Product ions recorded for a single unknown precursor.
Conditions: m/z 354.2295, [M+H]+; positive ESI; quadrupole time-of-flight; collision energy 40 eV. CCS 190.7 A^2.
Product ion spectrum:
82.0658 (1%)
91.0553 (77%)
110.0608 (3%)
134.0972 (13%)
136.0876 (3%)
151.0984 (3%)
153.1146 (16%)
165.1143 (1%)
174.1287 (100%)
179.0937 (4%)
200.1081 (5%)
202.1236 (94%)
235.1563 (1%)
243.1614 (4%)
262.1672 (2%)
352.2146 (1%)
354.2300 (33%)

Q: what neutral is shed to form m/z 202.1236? C7H12N4. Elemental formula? C20H27N5O. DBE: 10. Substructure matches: amide, tertiary amine, benzene ring, piperidine. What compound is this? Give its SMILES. O=C(C1CCCN(Cc2ccccc2)C1)N1CCC(c2nnc[nH]2)CC1.
